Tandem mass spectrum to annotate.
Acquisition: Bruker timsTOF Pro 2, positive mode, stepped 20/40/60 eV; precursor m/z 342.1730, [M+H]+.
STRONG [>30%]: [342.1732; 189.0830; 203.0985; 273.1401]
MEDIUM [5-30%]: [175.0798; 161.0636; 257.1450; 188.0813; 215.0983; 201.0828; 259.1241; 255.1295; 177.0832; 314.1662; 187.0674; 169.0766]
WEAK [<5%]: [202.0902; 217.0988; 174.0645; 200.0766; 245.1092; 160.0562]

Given [M+H]+, one obtains M = 342.1730 - 1.0073 = 341.1657 Da.
Got 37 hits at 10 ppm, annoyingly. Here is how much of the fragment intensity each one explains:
C18H20FN5O +1.6 ppm, 97%
C11H28N5O3PS +2.0 ppm, 94%
C10H24FN7O3S +3.5 ppm, 96%
C13H23N7O2S +6.8 ppm, 96%
Fragments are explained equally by C18H20FN5O and C13H23N7O2S; identified formula C18H20FN5O (+1.6 ppm, RDBE 11).
Which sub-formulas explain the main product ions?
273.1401 C16H18FN2O+, loss of C2H3N3
257.1450 C16H18FN2+, loss of C2H3N3O
203.0985 C12H12FN2+, loss of C6H9N3O
189.0830 C11H10FN2+, loss of C7H11N3O
161.0636 C10H8FN+, loss of C8H13N4O
Result: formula C18H20FN5O, SMILES Cc1cc(N2CCCC(O)(Cn3ccnn3)C2)c2cc(F)ccc2n1
